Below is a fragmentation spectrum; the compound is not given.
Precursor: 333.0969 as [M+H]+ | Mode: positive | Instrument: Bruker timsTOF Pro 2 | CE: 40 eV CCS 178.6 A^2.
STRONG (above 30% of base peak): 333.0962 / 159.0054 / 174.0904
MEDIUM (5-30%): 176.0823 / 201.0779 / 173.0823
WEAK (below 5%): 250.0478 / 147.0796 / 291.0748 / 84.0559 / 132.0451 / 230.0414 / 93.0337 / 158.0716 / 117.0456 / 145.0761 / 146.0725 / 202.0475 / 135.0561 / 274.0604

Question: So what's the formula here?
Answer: C16H11F3N4O
Question: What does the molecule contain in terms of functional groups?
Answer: amide; benzene ring; aryl fluoride
Question: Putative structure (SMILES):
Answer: Cc1nncn1-c1cccc(NC(=O)c2cc(F)c(F)cc2F)c1
